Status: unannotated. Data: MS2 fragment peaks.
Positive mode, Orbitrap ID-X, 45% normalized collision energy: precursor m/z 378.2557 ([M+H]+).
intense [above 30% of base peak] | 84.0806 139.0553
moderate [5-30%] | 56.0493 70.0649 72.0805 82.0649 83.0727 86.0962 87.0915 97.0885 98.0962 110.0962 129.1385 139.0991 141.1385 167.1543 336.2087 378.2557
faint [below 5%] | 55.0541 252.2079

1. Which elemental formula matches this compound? C21H32FN3O2
2. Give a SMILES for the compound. CC(Oc1cccc(F)c1)C(=O)N1CCC(N2CCN(C(C)C)CC2)CC1
